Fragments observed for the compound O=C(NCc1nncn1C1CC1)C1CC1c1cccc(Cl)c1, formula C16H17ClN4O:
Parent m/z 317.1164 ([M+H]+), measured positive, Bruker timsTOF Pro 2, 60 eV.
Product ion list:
major:
115.055 [C9H7+]; 116.062 [C9H8+]; 144.058
moderate:
110.072 [C5H8N3+]; 122.072 [C6H8N3+]; 126.047 [C10H6+]; 161.016 [C10H6Cl+]
minor:
70.041 [C2H4N3+]; 89.039 [C7H5+]; 97.052 [C3H5N4+]; 125.016 [C7H6Cl+]; 143.050 [C10H7O+]
CCS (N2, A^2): 183.4
